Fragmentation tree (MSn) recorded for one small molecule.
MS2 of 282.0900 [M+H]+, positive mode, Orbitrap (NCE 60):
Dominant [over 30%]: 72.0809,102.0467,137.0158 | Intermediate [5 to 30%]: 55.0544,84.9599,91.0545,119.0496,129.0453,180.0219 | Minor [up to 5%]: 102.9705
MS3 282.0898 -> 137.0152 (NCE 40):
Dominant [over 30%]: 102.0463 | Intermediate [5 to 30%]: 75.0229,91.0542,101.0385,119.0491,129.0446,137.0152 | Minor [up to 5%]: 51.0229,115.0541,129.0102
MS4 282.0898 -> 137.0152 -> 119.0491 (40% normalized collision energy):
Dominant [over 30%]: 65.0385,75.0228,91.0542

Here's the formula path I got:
C14H17ClNO3+ -(C6H11NO3)-> C8H6Cl+
- What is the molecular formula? C14H16ClNO3
- SMILES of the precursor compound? CC(C)C(NC(=O)C1Cc2ccc(Cl)cc21)C(=O)O
